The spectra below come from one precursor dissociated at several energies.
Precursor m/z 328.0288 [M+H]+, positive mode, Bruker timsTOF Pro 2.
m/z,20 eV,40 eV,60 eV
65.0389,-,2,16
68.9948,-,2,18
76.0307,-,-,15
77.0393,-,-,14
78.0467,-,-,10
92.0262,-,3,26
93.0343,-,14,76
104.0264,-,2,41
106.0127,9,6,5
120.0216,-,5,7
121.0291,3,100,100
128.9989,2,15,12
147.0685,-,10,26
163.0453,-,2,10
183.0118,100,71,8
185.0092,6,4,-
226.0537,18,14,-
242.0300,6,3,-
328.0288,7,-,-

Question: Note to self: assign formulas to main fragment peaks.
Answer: 226.0537 C10H12NO3S+; 183.0118 C8H7O3S+; 76.0307 C6H4+; 68.9948 CF3+
Question: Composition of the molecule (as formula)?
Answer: C11H12F3NO3S2
Question: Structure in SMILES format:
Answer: CS(=O)(=O)c1ccc(C(=O)NCCSC(F)(F)F)cc1
